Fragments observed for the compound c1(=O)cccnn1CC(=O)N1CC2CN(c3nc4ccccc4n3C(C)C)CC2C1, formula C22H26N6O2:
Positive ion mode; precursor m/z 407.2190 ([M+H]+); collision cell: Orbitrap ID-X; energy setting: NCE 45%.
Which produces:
97.040 15 C4H5N2O+
109.040 17 C5H5N2O+
127.050 4
137.035 36 C6H5N2O2+
229.145 100 C13H17N4+
271.192 22 C16H23N4+
365.173 13 C19H21N6O2+
407.220 3 C22H27N6O2+
